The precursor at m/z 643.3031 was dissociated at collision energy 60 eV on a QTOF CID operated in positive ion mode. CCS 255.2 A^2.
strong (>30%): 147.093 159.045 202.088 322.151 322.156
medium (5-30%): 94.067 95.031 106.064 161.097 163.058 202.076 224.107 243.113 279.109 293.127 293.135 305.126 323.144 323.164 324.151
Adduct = [2M+H]+
Formula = C19H19N3O2
Smiles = Cc1ccc2oc(C(=O)N3CCNCC3c3cccnc3)cc2c1
Name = 1-(5-methyl-1-benzofuran-2-carbonyl)-2-(pyridin-3-yl)piperazine
